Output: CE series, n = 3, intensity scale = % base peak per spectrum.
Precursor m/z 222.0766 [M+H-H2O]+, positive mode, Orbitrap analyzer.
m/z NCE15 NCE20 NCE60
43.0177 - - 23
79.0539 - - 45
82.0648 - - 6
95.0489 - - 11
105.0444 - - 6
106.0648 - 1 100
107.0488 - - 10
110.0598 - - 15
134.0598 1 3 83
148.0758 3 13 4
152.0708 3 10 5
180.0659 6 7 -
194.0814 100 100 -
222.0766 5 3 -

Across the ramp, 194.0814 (C10H12NO3+) is the base peak at the low end and 106.0648 (C7H8N+) at the high end.
Q: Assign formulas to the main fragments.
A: 194.0814 C10H12NO3+, 152.0708 C8H10NO2+, 148.0758 C9H10NO+, 134.0598 C8H8NO+, 110.0598 C6H8NO+, 106.0648 C7H8N+, 43.0177 C2H3O+
Q: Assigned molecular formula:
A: C11H13NO5
Q: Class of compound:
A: Carbonyl compounds
Q: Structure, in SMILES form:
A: CC(=O)c1[nH]cc(CCC(=O)O)c1CC(=O)O
Q: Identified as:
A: 3-[5-acetyl-4-(carboxymethyl)-1H-pyrrol-3-yl]propanoic acid
